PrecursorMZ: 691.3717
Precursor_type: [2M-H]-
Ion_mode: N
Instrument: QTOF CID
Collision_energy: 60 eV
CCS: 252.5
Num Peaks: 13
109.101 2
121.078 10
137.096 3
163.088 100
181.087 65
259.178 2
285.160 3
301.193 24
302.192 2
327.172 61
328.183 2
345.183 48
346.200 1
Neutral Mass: 346.1893
Formula: C19H26N2O4
Fragments: 345.183 C19H25N2O4-, 327.172 C19H23N2O3-, 301.193 C18H25N2O2-, 181.087 C10H13O3-, 163.088 C9H11N2O-
Groups: carboxylic acid, amide, benzene ring
Smiles: c1(NC(C)=O)cc(NC(=O)CC2(C(=O)O)CCCCCC2)ccc1C
